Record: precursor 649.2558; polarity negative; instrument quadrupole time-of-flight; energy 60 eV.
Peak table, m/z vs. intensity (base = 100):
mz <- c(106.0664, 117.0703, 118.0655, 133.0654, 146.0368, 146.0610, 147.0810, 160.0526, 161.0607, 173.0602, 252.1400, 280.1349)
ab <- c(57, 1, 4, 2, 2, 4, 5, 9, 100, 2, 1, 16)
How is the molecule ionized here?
[2M-H]-
Calculate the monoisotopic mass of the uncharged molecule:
325.1314
What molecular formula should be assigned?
C19H19NO4
Annotation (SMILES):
Cc1cc2c(cc1C)C(C(=O)Nc1cccc(CC(=O)O)c1)CO2
